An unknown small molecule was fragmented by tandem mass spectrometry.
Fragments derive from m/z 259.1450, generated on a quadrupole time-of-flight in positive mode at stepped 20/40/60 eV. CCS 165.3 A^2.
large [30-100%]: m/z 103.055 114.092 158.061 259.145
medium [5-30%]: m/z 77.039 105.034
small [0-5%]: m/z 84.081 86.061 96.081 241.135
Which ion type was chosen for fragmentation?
[M+H]+
What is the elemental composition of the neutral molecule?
C15H18N2O2
Give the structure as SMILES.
OC1CCCN(Cc2ncc(-c3ccccc3)o2)C1
